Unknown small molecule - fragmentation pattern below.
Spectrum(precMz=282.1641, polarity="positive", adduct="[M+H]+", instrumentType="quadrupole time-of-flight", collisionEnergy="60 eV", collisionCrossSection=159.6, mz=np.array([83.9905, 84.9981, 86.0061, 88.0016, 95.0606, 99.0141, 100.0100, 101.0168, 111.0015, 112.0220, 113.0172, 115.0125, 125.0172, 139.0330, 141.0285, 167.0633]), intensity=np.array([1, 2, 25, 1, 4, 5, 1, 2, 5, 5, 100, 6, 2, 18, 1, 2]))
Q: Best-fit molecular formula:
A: C14H23N3OS
Q: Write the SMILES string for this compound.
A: n1ccsc1N1CCC(NCC2(C)CCCO2)CC1
